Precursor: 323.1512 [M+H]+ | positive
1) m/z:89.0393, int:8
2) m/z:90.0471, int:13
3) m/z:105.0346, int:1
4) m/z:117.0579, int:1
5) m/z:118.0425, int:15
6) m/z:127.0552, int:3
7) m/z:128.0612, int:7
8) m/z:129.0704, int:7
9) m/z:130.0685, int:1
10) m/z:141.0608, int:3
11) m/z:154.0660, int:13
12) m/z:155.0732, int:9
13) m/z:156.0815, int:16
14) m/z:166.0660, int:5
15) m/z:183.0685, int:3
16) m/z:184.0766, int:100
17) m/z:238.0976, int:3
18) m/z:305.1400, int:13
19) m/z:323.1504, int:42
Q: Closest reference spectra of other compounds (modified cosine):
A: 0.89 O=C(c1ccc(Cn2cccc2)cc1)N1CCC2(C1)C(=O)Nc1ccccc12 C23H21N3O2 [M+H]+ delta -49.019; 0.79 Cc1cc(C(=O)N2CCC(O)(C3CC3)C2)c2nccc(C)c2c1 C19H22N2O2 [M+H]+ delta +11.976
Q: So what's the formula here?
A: C18H18N4O2
Q: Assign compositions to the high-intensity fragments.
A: 305.1400 C18H17N4O+, 184.0766 C12H10NO+, 166.0660 C12H8N+, 156.0815 C11H10N+, 155.0732 C11H9N+, 154.0660 C11H8N+, 90.0471 C7H6+, 89.0393 C7H5+
Q: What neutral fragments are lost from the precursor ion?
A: H2O (water) to 305.1400
Q: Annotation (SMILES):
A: Cc1cc(=O)[nH]c(CNC(=O)c2ccc(Cn3cccc3)cc2)n1
Q: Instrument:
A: Bruker timsTOF Pro 2
Q: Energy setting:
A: 20/40/60 eV combined
Q: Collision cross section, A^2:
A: 185.2
